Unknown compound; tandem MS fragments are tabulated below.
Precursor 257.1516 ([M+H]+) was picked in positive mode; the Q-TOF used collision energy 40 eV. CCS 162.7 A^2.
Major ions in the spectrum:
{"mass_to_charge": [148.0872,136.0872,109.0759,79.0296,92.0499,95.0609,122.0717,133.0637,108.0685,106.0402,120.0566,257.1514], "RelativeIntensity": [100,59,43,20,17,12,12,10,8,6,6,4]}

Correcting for [M+H]+, the parent compound comes out at 257.1516 - 1.0073 = 256.1443 Da.
Candidate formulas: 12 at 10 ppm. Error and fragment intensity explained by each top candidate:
C10H17FN6O -1.8 ppm, 100%
C13H16N6 +2.7 ppm, 100%
C12H21ClN4 -4.5 ppm, 58%
C7H18F2N6O2 -6.3 ppm, 39%
C12H20N2O4 +7.9 ppm, 36%
Coverage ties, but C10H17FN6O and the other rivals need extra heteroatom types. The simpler C13H16N6 is right (+2.7 ppm; RDBE 9).
Observed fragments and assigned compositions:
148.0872 C8H10N3+, loss of C5H7N3
136.0872 C7H10N3+, loss of C6H7N3
133.0637 C7H7N3+, loss of C6H10N3
122.0717 C6H8N3+, loss of C7H9N3
120.0566 C6H6N3+, loss of C7H11N3
106.0402 C5H4N3+, loss of C8H13N3
95.0609 C5H7N2+, loss of C8H10N4
79.0296 C4H3N2+, loss of C9H14N4
Compound: Cc1cc(N2CCN(c3cnccn3)CC2)ncn1; Formula: C13H16N6
Exact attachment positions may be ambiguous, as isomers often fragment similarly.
